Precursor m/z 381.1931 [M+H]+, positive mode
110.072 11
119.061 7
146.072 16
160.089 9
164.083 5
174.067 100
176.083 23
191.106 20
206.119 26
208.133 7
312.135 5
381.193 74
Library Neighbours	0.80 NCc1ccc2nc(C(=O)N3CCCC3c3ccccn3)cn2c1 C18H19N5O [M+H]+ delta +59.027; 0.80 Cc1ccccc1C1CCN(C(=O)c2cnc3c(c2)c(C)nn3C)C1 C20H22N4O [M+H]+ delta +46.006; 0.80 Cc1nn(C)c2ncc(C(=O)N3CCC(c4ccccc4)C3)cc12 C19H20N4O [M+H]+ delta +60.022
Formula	C21H24N4O3
Fragments	206.119 C12H16NO2+; 191.106 C12H15O2+; 176.083 C9H10N3O+; 174.067 C9H8N3O+; 146.072 C8H8N3+
Smiles	COc1ccc(C2CCCN2C(=O)c2cnc3cc(C)nn3c2C)cc1OC
Instrument	Bruker timsTOF Pro 2
Collision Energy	stepped 20/40/60 eV
Ccs	186.7
